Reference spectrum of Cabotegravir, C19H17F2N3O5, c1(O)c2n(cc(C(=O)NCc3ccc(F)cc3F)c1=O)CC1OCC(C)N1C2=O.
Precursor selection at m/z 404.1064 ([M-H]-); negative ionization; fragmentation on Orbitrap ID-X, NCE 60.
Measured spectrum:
136.040(1000);277.042(839);177.030(788);126.019(712);133.004(682);110.024(622);41.998(594);151.014(587)
